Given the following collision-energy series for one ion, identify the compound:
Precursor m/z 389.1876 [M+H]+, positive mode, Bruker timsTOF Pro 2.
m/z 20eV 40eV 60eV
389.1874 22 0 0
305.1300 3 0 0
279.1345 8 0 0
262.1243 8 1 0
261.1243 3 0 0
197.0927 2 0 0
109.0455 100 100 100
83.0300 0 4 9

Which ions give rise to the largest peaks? 109.0455 C7H6F+. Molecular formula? C21H25FN2O4. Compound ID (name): N-[(4-fluorophenyl)methyl]-N,2-bis(oxan-4-yl)-1,3-oxazole-4-carboxamide. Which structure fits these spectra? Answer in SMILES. O=C(c1coc(C2CCOCC2)n1)N(Cc1ccc(F)cc1)C1CCOCC1.
